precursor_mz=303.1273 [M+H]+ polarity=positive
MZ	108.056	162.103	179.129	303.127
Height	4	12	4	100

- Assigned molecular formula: C15H18N4OS
- Write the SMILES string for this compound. O=C(Cc1ccsc1)NCC1CCCN1c1ncccn1
- Which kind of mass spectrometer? Orbitrap ID-X
- CE: NCE 20%
